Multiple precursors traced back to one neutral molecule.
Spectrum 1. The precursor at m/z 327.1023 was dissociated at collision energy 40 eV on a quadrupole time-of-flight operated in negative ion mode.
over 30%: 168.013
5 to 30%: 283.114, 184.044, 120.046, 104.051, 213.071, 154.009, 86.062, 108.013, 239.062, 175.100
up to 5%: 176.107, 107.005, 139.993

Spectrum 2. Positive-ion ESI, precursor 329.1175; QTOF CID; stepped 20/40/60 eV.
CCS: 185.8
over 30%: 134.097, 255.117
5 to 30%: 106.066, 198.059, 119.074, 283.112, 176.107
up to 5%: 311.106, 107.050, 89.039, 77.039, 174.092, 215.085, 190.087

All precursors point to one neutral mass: 328.1096 from 327.1023 as [M-H]-; 328.1102 from 329.1175 as [M+H]+.
{"formula": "C14H20N2O5S", "fragments": "from the [M+H]+ precursor, 283.112 C13H19N2O3S+, 255.117 C12H19N2O2S+, 198.059 C9H12NO2S+, 176.107 C11H14NO+, 106.066 C7H8N+", "smiles": "CCNS(=O)(=O)c1ccc(CNC(=O)C(C)(C)C(=O)O)cc1"}
